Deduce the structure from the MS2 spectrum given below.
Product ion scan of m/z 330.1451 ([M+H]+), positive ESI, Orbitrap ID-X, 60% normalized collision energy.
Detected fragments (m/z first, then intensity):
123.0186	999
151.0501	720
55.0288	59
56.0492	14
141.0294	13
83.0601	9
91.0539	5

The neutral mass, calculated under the [M+H]+ assumption, is 330.1451 - 1.0073 = 329.1378 Da.
How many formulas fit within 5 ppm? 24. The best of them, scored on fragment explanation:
C17H19N3O4 +0.8 ppm, 100%
C14H20FN3O5 -2.7 ppm, 100%
C12H20ClN7O2 +3.4 ppm, 100%
Coverage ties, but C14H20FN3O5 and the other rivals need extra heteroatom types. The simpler C17H19N3O4 is right (+0.8 ppm; RDBE 10).
Working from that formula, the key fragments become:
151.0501 C7H7N2O2+, loss of C10H13NO2
123.0186 C5H3N2O2+, loss of C12H17NO2
55.0288 C2H3N2+, loss of C15H17NO4
Annotation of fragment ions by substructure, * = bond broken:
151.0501 *C(=O)c1cnn2c1OCCC2
The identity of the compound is C1CCn2ncc(C(=O)NC(Cc3ccccc3)C(=O)OC)c2O1, formula C17H19N3O4.
Be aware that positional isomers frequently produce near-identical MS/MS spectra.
